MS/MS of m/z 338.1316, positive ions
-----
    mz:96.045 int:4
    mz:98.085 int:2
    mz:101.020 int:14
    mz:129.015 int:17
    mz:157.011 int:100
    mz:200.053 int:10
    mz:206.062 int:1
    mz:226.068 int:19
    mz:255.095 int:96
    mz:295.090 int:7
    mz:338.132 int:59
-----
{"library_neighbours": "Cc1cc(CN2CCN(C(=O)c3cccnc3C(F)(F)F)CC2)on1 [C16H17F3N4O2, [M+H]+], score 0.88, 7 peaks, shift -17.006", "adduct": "[M+H]+", "formula": "C16H17F2N3O3", "fragments": "295.090 C14H13F2N2O3+, 255.095 C12H13F2N2O2+, 226.068 C11H10F2NO2+, 200.053 C9H8F2NO2+, 157.011 C7H3F2O2+, 129.015 C6H3F2O+, 101.020 C5H3F2+", "smiles": "Cc1cc(CN2CCN(C(=O)c3c(F)ccc(O)c3F)CC2)on1", "instrument": "Bruker timsTOF Pro 2", "collision_energy": "stepped 20/40/60 eV", "ccs": "181.6"}
